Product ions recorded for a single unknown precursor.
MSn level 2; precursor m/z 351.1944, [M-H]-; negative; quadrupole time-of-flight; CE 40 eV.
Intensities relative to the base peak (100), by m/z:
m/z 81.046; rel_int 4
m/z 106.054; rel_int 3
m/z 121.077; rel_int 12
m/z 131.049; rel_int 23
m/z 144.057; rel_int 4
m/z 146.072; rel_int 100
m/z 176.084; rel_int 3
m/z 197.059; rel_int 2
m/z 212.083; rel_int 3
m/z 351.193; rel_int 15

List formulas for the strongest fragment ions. 146.072 C8H8N3-, 144.057 C8H6N3-, 121.077 C7H9N2-
Label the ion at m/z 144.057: C8H6N3-
Which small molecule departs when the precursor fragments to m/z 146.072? C11H15N3O
Which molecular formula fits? C19H24N6O
Please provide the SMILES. Cn1ccnc1C1C(CNc2nc3ccccc3n2C)CC(=O)N1CC
